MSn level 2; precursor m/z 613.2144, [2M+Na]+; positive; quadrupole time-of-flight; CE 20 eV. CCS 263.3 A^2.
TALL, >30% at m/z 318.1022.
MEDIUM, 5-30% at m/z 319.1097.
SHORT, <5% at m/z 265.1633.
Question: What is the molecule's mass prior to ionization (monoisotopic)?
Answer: 295.1121
Question: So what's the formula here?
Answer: C17H14FN3O
Question: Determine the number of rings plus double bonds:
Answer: 12
